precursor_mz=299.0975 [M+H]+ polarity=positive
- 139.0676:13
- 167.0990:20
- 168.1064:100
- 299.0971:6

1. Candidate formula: C12H15FN4O2S
2. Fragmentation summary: 168.1064 C9H13FN2+, 167.0990 C9H12FN2+, 139.0676 C7H8FN2+
3. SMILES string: CCCNc1cccc(F)c1NS(=O)(=O)c1c[nH]cn1
4. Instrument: Bruker timsTOF Pro 2
5. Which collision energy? 20 eV
6. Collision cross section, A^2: 161.0
